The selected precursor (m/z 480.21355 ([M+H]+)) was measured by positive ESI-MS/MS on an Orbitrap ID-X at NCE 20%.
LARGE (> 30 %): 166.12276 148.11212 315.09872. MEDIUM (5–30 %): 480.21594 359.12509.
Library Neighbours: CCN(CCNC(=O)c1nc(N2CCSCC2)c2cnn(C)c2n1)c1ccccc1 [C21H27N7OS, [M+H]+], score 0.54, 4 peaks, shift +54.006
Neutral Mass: 479.2056
Candidate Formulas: C26H29N3O6 (+1.3 ppm), C16H35FN3O10P (+3.9 ppm), C15H37N5O8S2 (-4.3 ppm); 115 CHNOPSFCl formulas within 5 ppm
Formula: C26H29N3O6
Fragments: 359.12509 C18H19N2O6+, 315.09872 C16H15N2O5+, 166.12276 C10H16NO+, 148.11212 C10H14N+
Smiles: COC(=O)C1=C(C)NC(C)=C(C(=O)OCCN(C)Cc2ccccc2)C1c1cccc([N+](=O)[O-])c1
Name: Nicardipine
